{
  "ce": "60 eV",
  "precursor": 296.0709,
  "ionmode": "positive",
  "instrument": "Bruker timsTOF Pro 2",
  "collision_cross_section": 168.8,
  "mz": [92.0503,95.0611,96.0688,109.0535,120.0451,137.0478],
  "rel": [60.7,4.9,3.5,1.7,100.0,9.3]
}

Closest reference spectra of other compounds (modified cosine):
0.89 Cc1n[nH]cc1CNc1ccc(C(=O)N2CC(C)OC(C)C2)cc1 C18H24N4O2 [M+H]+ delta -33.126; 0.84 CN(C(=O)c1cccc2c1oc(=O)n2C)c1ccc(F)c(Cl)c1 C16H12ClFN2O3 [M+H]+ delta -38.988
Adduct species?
[M+H]+
Determine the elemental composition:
C12H13N3O4S
Annotated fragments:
137.0478 C7H7NO2+; 120.0451 C7H6NO+; 96.0688 C5H8N2+; 95.0611 C5H7N2+; 92.0503 C6H6N+
Write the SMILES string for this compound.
Cc1nc(S(=O)(=O)Nc2ccc(C(=O)O)cc2)cn1C
